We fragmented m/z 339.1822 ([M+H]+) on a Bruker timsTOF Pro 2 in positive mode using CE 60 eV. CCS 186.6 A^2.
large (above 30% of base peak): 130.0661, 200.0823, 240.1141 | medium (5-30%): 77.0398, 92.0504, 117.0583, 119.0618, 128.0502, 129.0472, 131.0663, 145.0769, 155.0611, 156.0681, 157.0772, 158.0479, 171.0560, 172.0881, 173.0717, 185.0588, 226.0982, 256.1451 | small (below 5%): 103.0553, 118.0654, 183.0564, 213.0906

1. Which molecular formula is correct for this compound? C19H22N4O2
2. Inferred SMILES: Cc1cc(C(=O)Nc2c(C)c(C(C)(C)C)nn2-c2ccccc2)no1
